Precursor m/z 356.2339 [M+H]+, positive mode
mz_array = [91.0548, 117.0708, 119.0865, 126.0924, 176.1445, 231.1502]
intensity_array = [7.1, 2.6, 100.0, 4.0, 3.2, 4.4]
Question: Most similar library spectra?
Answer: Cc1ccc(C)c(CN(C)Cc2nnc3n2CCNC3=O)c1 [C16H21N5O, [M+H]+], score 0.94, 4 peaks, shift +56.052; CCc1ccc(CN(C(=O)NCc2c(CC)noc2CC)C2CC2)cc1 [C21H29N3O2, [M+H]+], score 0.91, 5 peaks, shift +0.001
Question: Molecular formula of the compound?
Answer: C21H29N3O2
Question: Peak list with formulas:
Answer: 231.1502 C14H19N2O+, 176.1445 C12H18N+, 126.0924 C7H12NO+, 119.0865 C9H11+, 91.0548 C7H7+
Question: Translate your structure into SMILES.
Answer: CCc1noc(CC)c1CNC(=O)N(Cc1ccc(C)c(C)c1)C1CC1
Question: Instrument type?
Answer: Bruker timsTOF Pro 2
Question: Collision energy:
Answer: 20/40/60 eV combined
Question: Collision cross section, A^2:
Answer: 186.2
